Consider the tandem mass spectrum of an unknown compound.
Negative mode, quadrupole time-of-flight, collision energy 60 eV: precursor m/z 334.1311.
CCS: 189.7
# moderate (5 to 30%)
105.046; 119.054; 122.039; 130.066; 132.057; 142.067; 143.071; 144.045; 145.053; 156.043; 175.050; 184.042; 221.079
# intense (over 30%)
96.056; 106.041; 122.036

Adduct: [M-H]-
Neutral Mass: 335.1382
Precursor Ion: C18H16N5O2-
Fragments: 122.036 C5H4N3O-; 106.041 C5H4N3-; 96.056 C4H6N3-
Formula: C18H17N5O2
Rdbe: 13
Groups: amide; nitrile; benzene ring; pyrazole
Smiles: Cc1cc(NC(=O)Cc2coc(-c3ccccc3)n2)n(CCC#N)n1
Name: N-[1-(2-cyanoethyl)-3-methyl-1H-pyrazol-5-yl]-2-(2-phenyl-1,3-oxazol-4-yl)acetamide
